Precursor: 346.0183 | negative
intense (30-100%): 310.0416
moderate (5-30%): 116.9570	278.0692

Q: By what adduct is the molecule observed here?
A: [M+Cl]-
Q: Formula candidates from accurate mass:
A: C13H14ClN3O2S (-2.0 ppm), C8H14ClF4N3OS (+2.2 ppm), C13H11ClF5N (-3.6 ppm); 36 CHNOPSFCl formulas within 5 ppm
Q: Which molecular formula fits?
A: C13H14ClN3O2S
Q: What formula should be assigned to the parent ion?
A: C13H14Cl2N3O2S-
Q: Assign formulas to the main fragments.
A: 310.0416 C13H13ClN3O2S-, 116.9570 C4H2ClS-
Q: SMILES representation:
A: O=C(Nc1cnn(CC2CCCO2)c1)c1ccc(Cl)s1
Q: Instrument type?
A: Orbitrap ID-X
Q: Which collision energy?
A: NCE 20%
